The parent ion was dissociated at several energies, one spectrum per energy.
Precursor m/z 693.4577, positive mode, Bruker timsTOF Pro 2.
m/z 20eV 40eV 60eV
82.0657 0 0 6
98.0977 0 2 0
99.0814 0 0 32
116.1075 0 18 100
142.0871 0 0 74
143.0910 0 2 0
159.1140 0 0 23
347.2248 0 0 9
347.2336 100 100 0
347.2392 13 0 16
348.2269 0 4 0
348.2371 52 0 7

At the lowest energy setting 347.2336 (C20H31N2O3+) is the base peak; at the highest, 116.1075 (C6H14NO+) is.
{"adduct": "[2M+H]+", "formula": "C20H30N2O3", "smiles": "COc1cccc(C2(CNC(=O)N3CCC(CCO)C3)CCCC2)c1", "name": "3-(2-hydroxyethyl)-N-{[1-(3-methoxyphenyl)cyclopentyl]methyl}pyrrolidine-1-carboxamide"}
